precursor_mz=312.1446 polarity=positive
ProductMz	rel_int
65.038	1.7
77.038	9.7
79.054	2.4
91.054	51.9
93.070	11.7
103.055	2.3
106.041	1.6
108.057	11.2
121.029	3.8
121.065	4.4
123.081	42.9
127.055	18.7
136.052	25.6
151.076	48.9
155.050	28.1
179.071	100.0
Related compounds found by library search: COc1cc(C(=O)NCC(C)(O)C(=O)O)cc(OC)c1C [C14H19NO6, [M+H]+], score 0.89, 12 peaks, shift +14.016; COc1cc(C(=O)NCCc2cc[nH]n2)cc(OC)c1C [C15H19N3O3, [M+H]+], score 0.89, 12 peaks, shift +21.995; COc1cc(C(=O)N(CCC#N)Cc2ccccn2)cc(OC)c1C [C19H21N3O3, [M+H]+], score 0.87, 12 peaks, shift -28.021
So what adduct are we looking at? [M+H]+
Which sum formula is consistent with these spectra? C15H21NO6
PRECURSOR_FORMULA: C15H22NO6+
Give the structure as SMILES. COCCN(CC(=O)O)C(=O)c1cc(OC)c(C)c(OC)c1
Which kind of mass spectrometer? Bruker timsTOF Pro 2
Which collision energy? 40 eV
CCS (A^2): 172.2
